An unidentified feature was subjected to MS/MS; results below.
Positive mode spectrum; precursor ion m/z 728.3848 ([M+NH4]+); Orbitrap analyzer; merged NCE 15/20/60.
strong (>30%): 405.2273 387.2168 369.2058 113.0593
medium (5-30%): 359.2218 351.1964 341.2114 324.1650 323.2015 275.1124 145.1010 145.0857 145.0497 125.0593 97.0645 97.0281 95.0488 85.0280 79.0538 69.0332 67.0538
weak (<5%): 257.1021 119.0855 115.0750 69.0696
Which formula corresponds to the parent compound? C36H54O14. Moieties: lactone, aldehyde, alcohol, methoxy, glycoside, steroid-type tetracycle. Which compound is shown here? Strophanthin K. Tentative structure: COC1CC(OC2CCC3(C=O)C4CCC5(C)C(C6=CC(=O)OC6)CCC5(O)C4CCC3(O)C2)OC(C)C1OC1OC(CO)C(O)C(O)C1O. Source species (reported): Strophanthus kombe, Adonis tianschanica, Adonis mongolica.
